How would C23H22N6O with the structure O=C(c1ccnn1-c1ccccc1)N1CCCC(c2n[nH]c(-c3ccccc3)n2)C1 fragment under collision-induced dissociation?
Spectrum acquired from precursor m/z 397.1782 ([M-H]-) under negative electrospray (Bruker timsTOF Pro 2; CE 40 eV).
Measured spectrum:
- 116.0511 [22]
- 157.0647 [10]
- 158.0720 [9] (C9H8N3-)
- 170.0723 [2] (C10H8N3-)
- 198.1044 [6] (C12H12N3-)
- 210.1040 [10] (C13H12N3-)
- 225.1157 [6] (C13H13N4-)
- 227.1304 [38] (C13H15N4-)
- 253.1100 [21] (C14H13N4O-)
- 303.1618 [3]
- 397.1788 [100] (C23H21N6O-)
